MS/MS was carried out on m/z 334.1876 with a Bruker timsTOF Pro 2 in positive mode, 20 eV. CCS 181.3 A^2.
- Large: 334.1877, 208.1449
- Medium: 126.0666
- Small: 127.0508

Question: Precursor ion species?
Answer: [M+H]+
Question: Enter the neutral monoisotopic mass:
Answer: 333.1801
Question: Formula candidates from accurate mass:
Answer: C16H23N5O3 (+0.7 ppm), C16H31NO2S2 (+2.1 ppm), C10H24N9O2P (+3.8 ppm), C15H27NO7 (+4.7 ppm); 21 CHNOPSFCl formulas within 10 ppm
Question: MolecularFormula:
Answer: C16H23N5O3
Question: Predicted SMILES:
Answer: Cc1conc1C(=O)NC1CCCCC1Cc1nn(C)c(=O)n1C
